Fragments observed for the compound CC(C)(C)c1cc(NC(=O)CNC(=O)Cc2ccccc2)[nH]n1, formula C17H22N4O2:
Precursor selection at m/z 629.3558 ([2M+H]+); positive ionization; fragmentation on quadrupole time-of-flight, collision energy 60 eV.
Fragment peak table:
mz = [140.120, 84.057, 148.077, 139.042];
RelativeIntensity = [1.00, 0.18, 0.15, 0.07];
CCS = 264.5
